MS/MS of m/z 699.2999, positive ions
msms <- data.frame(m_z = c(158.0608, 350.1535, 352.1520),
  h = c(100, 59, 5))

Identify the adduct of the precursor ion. [2M+H]+. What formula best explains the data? C17H23N3O3S. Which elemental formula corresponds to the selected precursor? C34H47N6O6S2+. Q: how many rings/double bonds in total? 8. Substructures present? amide; sulfonamide; benzene ring; indole; piperidine. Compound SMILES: N1(C(=O)c2cn(C)c3ccccc23)CCCCC1CNS(C)(=O)=O. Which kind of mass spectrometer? Bruker timsTOF Pro 2. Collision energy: 20/40/60 eV combined. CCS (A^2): 249.5.
